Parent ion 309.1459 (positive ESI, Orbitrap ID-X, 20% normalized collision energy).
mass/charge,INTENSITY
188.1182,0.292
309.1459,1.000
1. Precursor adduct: [M+NH4]+
2. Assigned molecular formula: C13H14FN5O2
